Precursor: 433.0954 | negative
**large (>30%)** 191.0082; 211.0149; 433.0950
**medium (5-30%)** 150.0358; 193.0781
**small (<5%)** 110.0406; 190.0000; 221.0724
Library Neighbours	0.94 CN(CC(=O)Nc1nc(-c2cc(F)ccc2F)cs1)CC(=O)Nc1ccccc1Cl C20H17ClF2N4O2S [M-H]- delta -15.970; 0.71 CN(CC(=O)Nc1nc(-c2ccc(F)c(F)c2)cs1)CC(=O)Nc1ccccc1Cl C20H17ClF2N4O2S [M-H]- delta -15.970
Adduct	[M-H]-
Formula	C20H17F3N4O2S
Precursor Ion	C20H16F3N4O2S-
Smiles	CN(CC(=O)Nc1cccc(F)c1)CC(=O)Nc1nc(-c2cc(F)ccc2F)cs1
Name	N-[4-(2,5-difluorophenyl)-1,3-thiazol-2-yl]-2-({[(3-fluorophenyl)carbamoyl]methyl}(methyl)amino)acetamide
Instrument	Bruker timsTOF Pro 2
Collision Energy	stepped 20/40/60 eV
Ccs	195.4
